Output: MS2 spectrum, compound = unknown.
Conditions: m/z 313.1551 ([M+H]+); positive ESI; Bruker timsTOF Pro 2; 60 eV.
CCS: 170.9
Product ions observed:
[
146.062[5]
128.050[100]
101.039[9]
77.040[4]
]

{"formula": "C18H20N2O3", "smiles": "c1cccc2cnc(C(=O)N3CCCC(CCC(=O)O)C3)cc12", "name": "3-[1-(isoquinoline-3-carbonyl)piperidin-3-yl]propanoic acid"}
